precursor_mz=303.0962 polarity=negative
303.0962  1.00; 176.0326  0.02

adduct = [M-H]-
formula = C13H15F3N2O3
smiles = FC(F)(F)c1c[nH]c(=O)c(C(=O)N2CCC(OC)CC2)c1
instrument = Orbitrap ID-X
collision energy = 20% (normalized)
